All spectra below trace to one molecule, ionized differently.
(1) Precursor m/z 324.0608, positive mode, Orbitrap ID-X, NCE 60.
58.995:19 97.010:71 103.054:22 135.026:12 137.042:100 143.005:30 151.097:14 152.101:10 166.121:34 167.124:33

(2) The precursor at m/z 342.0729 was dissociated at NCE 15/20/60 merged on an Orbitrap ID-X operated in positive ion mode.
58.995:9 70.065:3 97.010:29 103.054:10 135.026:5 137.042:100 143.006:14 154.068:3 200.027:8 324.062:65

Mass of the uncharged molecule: 341.0641 from 324.0608 as [M+H-H2O]+, 341.0656 from 342.0729 as [M+H]+.
1. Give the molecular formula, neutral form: C16H17ClFNO2S
2. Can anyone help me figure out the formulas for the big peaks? from the [M+H-H2O]+ precursor, 143.005 C7H5ClF+, 137.042 C8H9S+, 135.026 C8H7S+, 97.010 C5H5S+
3. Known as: 2-(2-chloro-6-fluorophenyl)-N-{2-hydroxy-2-[(thiophen-3-yl)methyl]propyl}acetamide
4. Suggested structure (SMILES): CC(O)(CNC(=O)Cc1c(F)cccc1Cl)Cc1ccsc1
